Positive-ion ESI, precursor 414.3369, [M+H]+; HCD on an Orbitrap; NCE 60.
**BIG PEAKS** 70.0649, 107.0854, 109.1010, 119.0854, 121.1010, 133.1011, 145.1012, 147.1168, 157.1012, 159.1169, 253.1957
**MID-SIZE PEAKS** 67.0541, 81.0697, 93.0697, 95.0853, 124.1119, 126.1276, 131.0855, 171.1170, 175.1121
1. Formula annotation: C27H43NO2
2. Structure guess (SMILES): C12CC3OC4(CCC(C)CN4)C(C)C3C1(C)CCC1C2CC=C2CC(O)CCC21C
3. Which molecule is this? solasodine
